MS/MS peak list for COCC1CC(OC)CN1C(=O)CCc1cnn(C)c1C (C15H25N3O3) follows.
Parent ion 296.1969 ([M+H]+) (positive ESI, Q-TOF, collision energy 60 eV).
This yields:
major, 30-100% at m/z 109.0766 [C6H9N2+].
moderate, 5-30% at m/z 80.0502 [C5H6N+],82.0659 [C5H8N+].
minor, 0-5% at m/z 114.0921 [C6H12NO+].
